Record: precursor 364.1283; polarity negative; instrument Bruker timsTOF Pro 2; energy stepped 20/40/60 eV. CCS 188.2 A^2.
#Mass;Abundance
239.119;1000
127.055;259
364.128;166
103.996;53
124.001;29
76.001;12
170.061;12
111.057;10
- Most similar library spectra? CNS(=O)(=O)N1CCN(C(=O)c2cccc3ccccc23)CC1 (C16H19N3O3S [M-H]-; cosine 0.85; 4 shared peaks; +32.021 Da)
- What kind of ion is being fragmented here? [M-H]-
- Neutral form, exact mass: 365.1351
- Possible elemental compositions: C18H18F3N3O2 (+1.3 ppm), C16H23N5OS2 (+3.2 ppm), C11H24FNO11 (+6.1 ppm), C18H24ClN3OS (+7.4 ppm); 89 CHNOPSFCl formulas within 10 ppm
- Deduce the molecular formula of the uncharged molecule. C18H18F3N3O2
- Can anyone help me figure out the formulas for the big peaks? 239.119 C15H15N2O-; 127.055 C10H7-; 103.996 C3F2NO-
- Rings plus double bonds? 10
- Structure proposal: O=C(NCC(F)(F)F)N1CCN(C(=O)c2cccc3ccccc23)CC1
